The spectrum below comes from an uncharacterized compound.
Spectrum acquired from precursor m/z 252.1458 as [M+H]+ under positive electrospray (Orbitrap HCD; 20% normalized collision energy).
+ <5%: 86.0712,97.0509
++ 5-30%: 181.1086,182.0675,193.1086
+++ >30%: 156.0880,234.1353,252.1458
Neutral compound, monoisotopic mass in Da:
251.1382
Formula:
C11H17N5O2
Which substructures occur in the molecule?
amide
Canonical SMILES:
c1nc(NC(=O)CCC2CC2)nn1CC(=O)NC
